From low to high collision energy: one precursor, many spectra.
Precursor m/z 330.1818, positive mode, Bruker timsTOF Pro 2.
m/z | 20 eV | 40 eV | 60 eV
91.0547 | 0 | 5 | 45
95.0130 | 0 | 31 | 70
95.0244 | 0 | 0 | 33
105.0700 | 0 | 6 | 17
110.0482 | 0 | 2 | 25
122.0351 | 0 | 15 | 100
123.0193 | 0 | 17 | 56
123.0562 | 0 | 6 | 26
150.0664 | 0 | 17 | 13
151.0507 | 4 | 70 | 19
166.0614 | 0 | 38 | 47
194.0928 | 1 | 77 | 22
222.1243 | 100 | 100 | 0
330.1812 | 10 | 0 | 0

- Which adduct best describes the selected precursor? [M+H]+
- Fragmentation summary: 222.1243 C11H16N3O2+; 194.0928 C9H12N3O2+; 166.0614 C7H8N3O2+; 151.0507 C7H7N2O2+; 150.0664 C7H8N3O+; 123.0562 C6H7N2O+; 123.0193 C5H3N2O2+; 110.0482 C5H6N2O+
- Write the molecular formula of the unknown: C18H23N3O3
- Candidate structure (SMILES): CCN(CCOc1ccccc1C)C(=O)c1ccc(=O)n(CC)n1
